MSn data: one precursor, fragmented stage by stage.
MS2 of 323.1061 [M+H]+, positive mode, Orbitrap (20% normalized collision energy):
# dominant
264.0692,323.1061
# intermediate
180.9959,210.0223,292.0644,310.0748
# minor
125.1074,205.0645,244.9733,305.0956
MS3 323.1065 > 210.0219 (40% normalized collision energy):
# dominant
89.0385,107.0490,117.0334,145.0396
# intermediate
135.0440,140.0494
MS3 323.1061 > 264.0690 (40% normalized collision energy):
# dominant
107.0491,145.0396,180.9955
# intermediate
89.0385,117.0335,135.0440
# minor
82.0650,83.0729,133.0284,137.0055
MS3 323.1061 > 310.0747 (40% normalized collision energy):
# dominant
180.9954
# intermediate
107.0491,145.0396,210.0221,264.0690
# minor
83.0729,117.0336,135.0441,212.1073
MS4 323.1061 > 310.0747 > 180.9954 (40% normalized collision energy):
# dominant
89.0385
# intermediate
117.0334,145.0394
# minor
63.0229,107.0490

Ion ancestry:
C15H19N2O4S+ -(C6H11NO)-> C9H8NO3S+
C15H19N2O4S+ -(C2H5NO)-> C13H14NO3S+
{"formula": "C15H18N2O4S", "smiles": "CNC(=O)C1CCCN(S(=O)(=O)c2cccc3ccoc23)C1"}
